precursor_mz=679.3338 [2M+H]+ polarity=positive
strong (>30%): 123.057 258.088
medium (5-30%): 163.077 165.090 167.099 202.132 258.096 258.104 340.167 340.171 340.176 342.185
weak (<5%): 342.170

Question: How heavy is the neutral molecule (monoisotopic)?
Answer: 339.1617
Question: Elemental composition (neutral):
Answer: C16H25N3O3S
Question: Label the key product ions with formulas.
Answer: 202.132 C12H16N3+
Question: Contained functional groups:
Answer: amide, sulfone, pyrazole
Question: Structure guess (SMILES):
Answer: Cc1cc(C(=O)N(C2CCCCC2)C2CCS(=O)(=O)C2)n(C)n1
Question: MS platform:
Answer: Bruker timsTOF Pro 2
Question: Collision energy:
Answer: 60 eV
Question: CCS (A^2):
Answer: 259.6
